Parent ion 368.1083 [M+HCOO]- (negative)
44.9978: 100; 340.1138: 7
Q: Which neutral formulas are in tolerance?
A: C13H12F3N7 (-1.6 ppm), C7H20ClF2N7OS (-1.8 ppm), C9H18ClN7O4 (-2.4 ppm), C10H18F5N3OS (+3.2 ppm); 28 CHNOPSFCl formulas within 5 ppm
Q: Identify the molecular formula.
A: C13H12F3N7
Q: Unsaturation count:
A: 10
Q: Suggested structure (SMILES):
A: FC(F)(F)c1nnc2ccc(N3CC(Cn4ccnc4)C3)nn12
Q: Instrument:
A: Orbitrap ID-X
Q: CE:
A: NCE 15
